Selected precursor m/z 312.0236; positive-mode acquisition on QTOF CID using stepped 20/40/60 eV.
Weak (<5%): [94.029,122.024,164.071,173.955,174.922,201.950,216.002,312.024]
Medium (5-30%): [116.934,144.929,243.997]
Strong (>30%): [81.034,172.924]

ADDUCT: [M+H]+
NEUTRAL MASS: 311.0157
FORMULA: C13H14BrNO3
FRAGMENTS: 243.997 C9H11BrNO2+; 172.924 C5H2BrO2+; 144.929 C4H2BrO+; 116.934 C3H2Br+; 81.034 C5H5O+
GROUPS: amide, furan, aryl bromide
SMILES: CC(C)N(Cc1ccco1)C(=O)c1coc(Br)c1
